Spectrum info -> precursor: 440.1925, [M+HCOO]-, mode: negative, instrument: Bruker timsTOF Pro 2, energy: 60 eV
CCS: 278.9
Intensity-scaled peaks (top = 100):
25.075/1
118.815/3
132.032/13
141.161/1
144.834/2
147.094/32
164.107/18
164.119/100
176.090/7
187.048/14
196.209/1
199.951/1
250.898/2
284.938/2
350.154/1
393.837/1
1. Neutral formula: C21H25N5O3
2. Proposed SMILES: COc1ccc(-c2noc(CCC(=O)N3CCC(Cc4ncc[nH]4)CC3)n2)cc1
